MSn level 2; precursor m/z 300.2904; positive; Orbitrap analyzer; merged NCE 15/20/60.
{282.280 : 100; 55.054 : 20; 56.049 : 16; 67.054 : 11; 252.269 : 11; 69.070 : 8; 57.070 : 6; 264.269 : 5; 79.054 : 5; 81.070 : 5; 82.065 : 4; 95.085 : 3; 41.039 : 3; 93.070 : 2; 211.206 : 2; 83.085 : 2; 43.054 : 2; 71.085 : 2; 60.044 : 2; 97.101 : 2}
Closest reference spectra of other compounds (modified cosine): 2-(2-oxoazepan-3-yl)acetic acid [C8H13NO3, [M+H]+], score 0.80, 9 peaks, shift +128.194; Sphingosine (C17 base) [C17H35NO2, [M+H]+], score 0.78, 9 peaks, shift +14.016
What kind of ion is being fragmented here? [M+H]+
Neutral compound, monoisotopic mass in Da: 299.2824
Composition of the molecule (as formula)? C18H37NO2
MS2 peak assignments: 282.280 C18H36NO+; 264.269 C18H34N+; 252.269 C17H34N+; 69.070 C5H9+; 67.054 C5H7+; 57.070 C4H9+; 56.049 C3H6N+; 55.054 C4H7+
Can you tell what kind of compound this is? Amines
NP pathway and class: Fatty acids > Sphingolipids
Can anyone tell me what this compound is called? sphingosine
Enter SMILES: CCCCCCCCCCCCCC=CC(O)C(N)CO
Literature-reported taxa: Homo sapiens
